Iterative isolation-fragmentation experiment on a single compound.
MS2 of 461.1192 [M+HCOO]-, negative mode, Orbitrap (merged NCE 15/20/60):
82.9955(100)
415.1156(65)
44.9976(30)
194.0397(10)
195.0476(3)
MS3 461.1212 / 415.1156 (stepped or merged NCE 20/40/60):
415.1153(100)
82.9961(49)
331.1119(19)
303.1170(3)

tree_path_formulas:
C22H25N2O5S2-, minus CH2O2 gives C21H23N2O3S2-
1. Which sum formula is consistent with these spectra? C21H24N2O3S2
2. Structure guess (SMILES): O=C(NC1CC2CC1CN2S(=O)(=O)c1ccc2c(c1)CCCC2)c1cccs1
